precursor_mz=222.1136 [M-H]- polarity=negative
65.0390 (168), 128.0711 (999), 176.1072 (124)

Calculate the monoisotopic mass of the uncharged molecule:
223.1208
Give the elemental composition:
C12H17NO3
Give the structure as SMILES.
C1CCCN(C(=O)C2CC=CC2)C1C(=O)O
MS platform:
Orbitrap ID-X
Energy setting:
NCE 60
